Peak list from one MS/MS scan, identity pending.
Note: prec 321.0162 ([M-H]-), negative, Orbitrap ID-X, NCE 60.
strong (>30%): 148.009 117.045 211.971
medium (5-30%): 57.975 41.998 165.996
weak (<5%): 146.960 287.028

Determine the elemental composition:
C14H11FN2O2S2
Can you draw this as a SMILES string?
O=S1(=O)N=C(SCc2ccc(F)cc2)Nc2ccccc21
